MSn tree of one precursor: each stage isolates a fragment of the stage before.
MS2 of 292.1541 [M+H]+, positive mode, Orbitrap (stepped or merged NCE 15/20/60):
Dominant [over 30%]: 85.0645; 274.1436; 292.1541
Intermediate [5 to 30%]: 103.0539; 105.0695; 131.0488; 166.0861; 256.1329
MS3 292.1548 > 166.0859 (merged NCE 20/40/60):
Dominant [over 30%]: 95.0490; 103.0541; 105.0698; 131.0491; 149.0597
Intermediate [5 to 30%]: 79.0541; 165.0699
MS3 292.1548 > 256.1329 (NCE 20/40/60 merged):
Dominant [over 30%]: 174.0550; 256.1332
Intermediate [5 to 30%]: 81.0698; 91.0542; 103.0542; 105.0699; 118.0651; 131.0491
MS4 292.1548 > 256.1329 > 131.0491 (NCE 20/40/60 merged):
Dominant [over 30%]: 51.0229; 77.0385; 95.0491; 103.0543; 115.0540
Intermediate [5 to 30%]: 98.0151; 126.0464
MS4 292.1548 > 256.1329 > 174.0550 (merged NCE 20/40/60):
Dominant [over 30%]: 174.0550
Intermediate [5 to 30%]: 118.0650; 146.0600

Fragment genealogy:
C16H22NO4+ -(C7H10O2)-> C9H12NO2+
C16H22NO4+ -(H4O2)-> C16H18NO2+ -(C7H11NO)-> C9H7O+
C16H22NO4+ -(H4O2)-> C16H18NO2+ -(C6H10)-> C10H8NO2+
1. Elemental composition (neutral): C16H21NO4
2. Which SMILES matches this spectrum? O=C(CC1CCCCO1)NCCc1cccc(C(=O)O)c1
